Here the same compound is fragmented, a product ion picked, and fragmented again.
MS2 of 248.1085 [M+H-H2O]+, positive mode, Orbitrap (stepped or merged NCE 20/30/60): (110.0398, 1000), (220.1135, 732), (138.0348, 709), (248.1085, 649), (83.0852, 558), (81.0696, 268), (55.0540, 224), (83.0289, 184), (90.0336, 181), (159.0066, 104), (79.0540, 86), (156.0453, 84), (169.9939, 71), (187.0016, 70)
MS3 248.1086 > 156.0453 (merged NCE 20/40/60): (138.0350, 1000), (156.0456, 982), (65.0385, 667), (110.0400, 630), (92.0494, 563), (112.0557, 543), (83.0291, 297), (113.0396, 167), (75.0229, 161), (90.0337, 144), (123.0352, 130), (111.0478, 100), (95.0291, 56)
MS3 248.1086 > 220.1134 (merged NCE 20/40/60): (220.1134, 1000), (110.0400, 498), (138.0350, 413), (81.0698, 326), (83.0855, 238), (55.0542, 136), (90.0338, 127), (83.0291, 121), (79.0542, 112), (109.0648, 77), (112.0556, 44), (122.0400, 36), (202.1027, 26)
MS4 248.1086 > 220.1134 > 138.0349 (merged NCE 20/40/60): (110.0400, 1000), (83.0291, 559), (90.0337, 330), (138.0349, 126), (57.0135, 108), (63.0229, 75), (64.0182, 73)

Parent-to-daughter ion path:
C14H15FNO2+ -(CO)-> C13H15FNO+ -(C6H10)-> C7H5FNO+
Question: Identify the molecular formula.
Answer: C14H16FNO3
Question: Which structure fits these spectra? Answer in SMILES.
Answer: O=C(O)C1CCCCC1C(=O)Nc1ccccc1F
